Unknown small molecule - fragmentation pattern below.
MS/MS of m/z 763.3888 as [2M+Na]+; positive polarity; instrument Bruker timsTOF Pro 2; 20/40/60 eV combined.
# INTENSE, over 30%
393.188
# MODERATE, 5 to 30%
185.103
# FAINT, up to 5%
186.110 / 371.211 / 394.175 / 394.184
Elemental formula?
C18H25F3N4O
Structural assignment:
CN1Cc2ccccc2C(NC(=O)NCC2CCN(CC(F)(F)F)C2)C1
